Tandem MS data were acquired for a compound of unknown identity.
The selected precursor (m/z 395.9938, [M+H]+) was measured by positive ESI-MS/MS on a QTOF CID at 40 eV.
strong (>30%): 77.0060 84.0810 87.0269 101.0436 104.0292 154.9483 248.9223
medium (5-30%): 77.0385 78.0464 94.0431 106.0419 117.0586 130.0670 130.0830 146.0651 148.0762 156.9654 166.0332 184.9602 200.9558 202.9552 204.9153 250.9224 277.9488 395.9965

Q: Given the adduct [M+H]+, what is the neutral mass? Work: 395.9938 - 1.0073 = 394.9865 Da.
Allowing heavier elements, C13H18BrNO4S2 fits at +1.2 ppm (RDBE 5).
Product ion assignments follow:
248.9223 C7H6BrO3S+, loss of C6H13NOS
104.0292 C4H8OS+, loss of C9H11BrNO3S
87.0269 C4H7S+, loss of C9H12BrNO4S
84.0810 C5H10N+, loss of C8H9BrO4S2
77.0060 C2H5OS+, loss of C11H14BrNO3S
Substructure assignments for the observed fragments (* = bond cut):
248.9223 *S(=O)(=O)c1cc(Br)ccc1OC
The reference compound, COc1ccc(Br)cc1S(=O)(=O)N1CCS(=O)CC(C)C1, has the formula C13H18BrNO4S2.
